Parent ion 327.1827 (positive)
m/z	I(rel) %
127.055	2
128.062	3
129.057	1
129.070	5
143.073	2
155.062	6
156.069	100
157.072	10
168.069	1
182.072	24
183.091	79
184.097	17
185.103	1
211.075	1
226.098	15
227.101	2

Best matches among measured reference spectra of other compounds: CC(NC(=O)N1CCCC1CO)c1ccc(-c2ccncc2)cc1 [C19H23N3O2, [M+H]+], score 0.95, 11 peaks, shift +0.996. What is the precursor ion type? [M+H]+. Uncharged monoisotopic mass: 326.1743. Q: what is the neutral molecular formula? C18H22N4O2. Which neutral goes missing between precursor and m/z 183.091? C6H12N2O2. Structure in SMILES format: CC(NC(=O)N1CCOCC1C)c1ccc(-c2cncnc2)cc1. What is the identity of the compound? 3-methyl-N-{1-[4-(pyrimidin-5-yl)phenyl]ethyl}morpholine-4-carboxamide. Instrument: Bruker timsTOF Pro 2. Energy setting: 60 eV. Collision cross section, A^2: 195.9.
